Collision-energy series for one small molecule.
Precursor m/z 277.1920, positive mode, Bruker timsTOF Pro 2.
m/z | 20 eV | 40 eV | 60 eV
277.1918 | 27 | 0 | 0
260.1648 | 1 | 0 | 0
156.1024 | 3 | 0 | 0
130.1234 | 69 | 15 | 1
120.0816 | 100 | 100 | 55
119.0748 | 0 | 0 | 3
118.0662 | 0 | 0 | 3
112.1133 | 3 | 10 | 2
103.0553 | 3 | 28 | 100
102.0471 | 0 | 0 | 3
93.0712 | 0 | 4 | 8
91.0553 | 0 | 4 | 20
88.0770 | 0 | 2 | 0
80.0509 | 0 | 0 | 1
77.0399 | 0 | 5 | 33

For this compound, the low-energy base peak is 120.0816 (C8H10N+) and the high-energy base peak is 103.0553 (C8H7+).
adduct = [M+H]+
fragments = 130.1234 C7H16NO+, 120.0816 C8H10N+, 103.0553 C8H7+, 91.0553 C7H7+, 77.0399 C6H5+
formula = C16H24N2O2
smiles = CCC1CN(C(=O)C(N)Cc2ccccc2)CC(C)O1
